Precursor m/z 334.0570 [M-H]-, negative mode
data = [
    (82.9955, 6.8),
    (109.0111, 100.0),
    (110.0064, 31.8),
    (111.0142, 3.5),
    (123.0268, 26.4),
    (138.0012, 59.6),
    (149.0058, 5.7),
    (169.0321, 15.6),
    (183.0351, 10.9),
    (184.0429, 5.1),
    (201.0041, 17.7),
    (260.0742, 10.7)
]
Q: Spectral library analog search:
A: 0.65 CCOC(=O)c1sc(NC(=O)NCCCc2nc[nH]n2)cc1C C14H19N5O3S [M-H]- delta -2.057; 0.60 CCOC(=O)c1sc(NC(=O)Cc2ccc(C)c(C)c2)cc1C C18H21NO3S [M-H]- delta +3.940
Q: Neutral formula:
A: C16H17NO3S2
Q: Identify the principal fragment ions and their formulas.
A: 169.0321 C8H9O2S-, 138.0012 C6H4NOS-, 123.0268 C7H7S-, 110.0064 C5H4NS-, 109.0111 C6H5S-
Q: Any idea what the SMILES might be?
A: C(C)OC(=O)c1sc(NC(=O)CSc2ccccc2)cc1C
Q: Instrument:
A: Orbitrap ID-X
Q: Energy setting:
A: NCE 45
